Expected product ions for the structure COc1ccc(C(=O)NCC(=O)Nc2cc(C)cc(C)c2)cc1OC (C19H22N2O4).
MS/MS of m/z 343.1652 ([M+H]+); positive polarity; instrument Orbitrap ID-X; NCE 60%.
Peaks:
Dominant, 30-100%: 165.054 [C9H9O3+]
Intermediate, 5-30%: 79.054 [C6H7+], 94.041 [C6H6O+], 95.049 [C6H7O+], 109.064 [C7H9O+], 122.036 [C7H6O2+], 155.070
Minor, 0-5%: 66.046, 77.038 [C6H5+], 81.070 [C6H9+], 105.044, 137.059 [C8H9O2+]
